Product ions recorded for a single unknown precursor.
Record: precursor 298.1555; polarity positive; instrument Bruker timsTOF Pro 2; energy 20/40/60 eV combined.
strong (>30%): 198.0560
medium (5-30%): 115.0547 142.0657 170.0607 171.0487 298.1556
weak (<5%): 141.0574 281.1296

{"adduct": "[M+H]+", "neutral_mass": "297.1477", "fragments": "198.0560 C12H8NO2+, 170.0607 C11H8NO+, 142.0657 C10H8N+", "formula": "C17H19N3O2", "smiles": "NC1CCN(C(=O)c2ccccc2Oc2cccnc2)CC1", "name": "1-[2-(pyridin-3-yloxy)benzoyl]piperidin-4-amine"}
